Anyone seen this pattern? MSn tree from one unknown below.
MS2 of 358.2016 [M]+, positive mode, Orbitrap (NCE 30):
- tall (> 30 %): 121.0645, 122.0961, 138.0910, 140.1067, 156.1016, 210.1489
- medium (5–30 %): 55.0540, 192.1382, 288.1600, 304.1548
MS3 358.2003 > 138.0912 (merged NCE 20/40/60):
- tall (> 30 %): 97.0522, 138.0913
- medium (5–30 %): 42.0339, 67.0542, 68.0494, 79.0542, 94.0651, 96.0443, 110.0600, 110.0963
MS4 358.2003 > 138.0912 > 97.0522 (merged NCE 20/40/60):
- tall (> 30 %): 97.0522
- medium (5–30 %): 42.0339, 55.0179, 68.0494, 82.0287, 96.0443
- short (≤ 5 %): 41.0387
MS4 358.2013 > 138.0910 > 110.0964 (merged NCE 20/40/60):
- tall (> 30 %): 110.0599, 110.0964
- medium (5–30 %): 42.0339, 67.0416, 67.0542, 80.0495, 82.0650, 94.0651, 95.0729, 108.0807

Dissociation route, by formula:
C21H28NO4+ -(C13H16O3)-> C8H12NO+ -(C3H5)-> C5H7NO+
C21H28NO4+ -(C13H16O3)-> C8H12NO+ -(CO)-> C7H12N+
FORMULA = C21H28NO4+
CLASS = Beta hydroxy acids and derivatives
SMILES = C[N+]1(CC2CC2)C2CC(OC(=O)C(CO)c3ccccc3)CC1C1OC12
NAME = cimetropium
